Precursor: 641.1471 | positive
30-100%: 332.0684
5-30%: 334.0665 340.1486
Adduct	[2M+Na]+
Formula	C13H15N3O4S
Instrument	Bruker timsTOF Pro 2
Collision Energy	20 eV
Ccs	245.3
